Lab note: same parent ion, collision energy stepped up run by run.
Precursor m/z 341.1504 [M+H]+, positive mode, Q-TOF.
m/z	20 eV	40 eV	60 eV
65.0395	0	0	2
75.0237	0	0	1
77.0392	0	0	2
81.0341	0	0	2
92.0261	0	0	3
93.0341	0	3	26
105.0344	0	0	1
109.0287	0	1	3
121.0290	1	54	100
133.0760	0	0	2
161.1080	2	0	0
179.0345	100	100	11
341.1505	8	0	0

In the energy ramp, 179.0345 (C9H7O4+) starts as the base peak and 121.0290 (C7H5O2+) ends as it.
fragments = 179.0345 C9H7O4+, 121.0290 C7H5O2+, 93.0341 C6H5O+
formula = C19H20N2O4
smiles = CN1CCCN(C(=O)c2ccc(OCC(=O)O)cc2)c2ccccc21
